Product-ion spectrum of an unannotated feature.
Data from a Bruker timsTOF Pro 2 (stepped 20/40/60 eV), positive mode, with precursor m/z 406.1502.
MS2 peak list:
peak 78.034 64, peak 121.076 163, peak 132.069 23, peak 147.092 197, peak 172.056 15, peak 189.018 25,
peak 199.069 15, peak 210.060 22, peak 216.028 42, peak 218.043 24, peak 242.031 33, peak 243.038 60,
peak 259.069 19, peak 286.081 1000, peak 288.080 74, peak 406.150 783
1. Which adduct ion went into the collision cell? [M+H]+
2. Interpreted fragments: 286.081 C15H13FN3S+; 243.038 C13H8FN2S+; 242.031 C13H7FN2S+; 147.092 C9H11N2+; 121.076 C7H9N2+; 78.034 C5H4N+
3. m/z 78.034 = C5H4N+
4. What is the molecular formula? C22H20FN5S
5. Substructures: benzene ring, pyridine, piperazine, thiophene, pyrimidine, aryl fluoride
6. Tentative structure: Cc1sc2ncnc(N3CCN(c4ccccn4)CC3)c2c1-c1ccc(F)cc1
